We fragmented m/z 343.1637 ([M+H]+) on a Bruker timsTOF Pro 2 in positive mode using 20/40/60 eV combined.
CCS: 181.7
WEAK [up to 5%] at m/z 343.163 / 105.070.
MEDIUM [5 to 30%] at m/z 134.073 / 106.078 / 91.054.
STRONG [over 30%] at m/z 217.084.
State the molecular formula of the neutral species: C17H21F3N2O2
Translate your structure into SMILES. C#CCNC(=O)CN(C)Cc1cc(C)c(OCC(F)(F)F)c(C)c1
Compound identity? 2-({[3,5-dimethyl-4-(2,2,2-trifluoroethoxy)phenyl]methyl}(methyl)amino)-N-(prop-2-yn-1-yl)acetamide
